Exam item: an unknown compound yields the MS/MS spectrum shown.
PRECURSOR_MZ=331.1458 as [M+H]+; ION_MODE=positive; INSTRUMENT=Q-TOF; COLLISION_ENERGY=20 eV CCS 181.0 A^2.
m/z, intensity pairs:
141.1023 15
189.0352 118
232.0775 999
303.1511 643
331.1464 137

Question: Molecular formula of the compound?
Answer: C18H19FN2O3
Question: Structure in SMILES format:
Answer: CCCC1C(=O)NCCN1C(=O)c1ccc(-c2ccc(F)cc2)o1
